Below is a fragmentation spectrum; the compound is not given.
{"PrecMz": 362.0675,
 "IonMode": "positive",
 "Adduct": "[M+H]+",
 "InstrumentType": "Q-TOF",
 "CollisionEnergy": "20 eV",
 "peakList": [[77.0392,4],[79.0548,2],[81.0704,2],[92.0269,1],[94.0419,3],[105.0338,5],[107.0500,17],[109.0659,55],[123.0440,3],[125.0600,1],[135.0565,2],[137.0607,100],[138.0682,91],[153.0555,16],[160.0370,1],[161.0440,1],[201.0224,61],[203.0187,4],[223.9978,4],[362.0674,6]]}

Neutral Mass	361.0596
Formula	C15H14F3NO4S
Smiles	COc1ccc(OC)c(S(=O)(=O)Nc2ccccc2C(F)(F)F)c1
